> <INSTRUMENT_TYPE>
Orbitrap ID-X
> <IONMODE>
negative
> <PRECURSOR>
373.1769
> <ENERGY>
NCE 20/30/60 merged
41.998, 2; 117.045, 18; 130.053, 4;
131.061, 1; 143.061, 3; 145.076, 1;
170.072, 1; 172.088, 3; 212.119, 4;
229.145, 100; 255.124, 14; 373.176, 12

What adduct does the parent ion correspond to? [M-H]-
Which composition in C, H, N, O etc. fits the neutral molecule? C21H22N6O
Proposed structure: CN1CCC(NC(=O)Nc2ccc(C#N)cc2)CC1c1nc2ccccc2[nH]1
Can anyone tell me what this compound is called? Glasdegib
